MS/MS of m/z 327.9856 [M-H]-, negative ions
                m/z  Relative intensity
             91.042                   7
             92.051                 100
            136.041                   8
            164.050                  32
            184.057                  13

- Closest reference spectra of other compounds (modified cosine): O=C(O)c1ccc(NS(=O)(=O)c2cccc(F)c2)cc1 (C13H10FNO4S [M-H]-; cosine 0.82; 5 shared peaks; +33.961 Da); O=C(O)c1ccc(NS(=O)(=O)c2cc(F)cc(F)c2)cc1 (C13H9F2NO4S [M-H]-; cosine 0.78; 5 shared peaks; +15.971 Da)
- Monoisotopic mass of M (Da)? 328.9925
- State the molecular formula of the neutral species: C13H9ClFNO4S
- Loss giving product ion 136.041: C6H2ClFO2S
- Structure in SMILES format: O=C(O)c1cccc(NS(=O)(=O)c2cc(F)ccc2Cl)c1
- What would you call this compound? 3-(2-chloro-5-fluorobenzenesulfonamido)benzoic acid
- Instrument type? Bruker timsTOF Pro 2
- Which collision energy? 60 eV
- CCS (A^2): 164.4
